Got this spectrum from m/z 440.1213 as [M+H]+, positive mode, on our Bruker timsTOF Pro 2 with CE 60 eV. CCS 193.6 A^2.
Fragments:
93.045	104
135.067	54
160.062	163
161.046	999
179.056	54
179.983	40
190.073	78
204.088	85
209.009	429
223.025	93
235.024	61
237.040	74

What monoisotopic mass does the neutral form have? 439.1135
Write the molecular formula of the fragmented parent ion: C18H18ClF3N7O+
Which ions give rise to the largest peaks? 209.009 C7H5ClF3N2+, 161.046 C7H5N4O+, 160.062 C7H6N5+
Q: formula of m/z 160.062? C7H6N5+
Assign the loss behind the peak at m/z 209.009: C11H13N5O
Which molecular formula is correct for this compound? C18H17ClF3N7O
IHD? 12
Structural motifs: amide; aniline nitrogen; pyridine; pyrimidine; trifluoromethyl; aryl chloride
Tentative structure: Cc1ccnc2nc(C(=O)N3CCCN(c4ncc(C(F)(F)F)cc4Cl)CC3)nn12
